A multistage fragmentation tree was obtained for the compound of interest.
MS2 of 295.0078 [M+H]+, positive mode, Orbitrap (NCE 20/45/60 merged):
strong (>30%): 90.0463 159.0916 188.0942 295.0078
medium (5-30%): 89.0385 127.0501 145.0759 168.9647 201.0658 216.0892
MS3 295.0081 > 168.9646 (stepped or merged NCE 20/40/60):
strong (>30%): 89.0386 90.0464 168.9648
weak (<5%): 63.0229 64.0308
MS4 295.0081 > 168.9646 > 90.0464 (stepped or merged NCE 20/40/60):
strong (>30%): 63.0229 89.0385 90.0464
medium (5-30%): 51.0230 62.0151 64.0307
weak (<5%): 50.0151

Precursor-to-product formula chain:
C12H12BrN2O2+ -(C5H6N2O2)-> C7H6Br+ -(Br)-> C7H6+
Formula: C12H11BrN2O2
Smiles: Cc1cc(Oc2nccn(C)c2=O)ccc1Br
